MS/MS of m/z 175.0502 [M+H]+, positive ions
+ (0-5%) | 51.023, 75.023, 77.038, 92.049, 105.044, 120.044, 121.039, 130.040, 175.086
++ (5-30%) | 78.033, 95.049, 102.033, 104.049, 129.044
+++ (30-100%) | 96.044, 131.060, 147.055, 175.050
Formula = C9H6N2O2
Fragments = 147.055 C8H7N2O+; 131.060 C8H7N2+; 129.044 C8H5N2+
Groups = carboxylic acid, pyridine
Smiles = O=C(O)c1ccc2cnccc2n1
Instrument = Orbitrap ID-X
Collision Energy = stepped or merged NCE 20/30/60
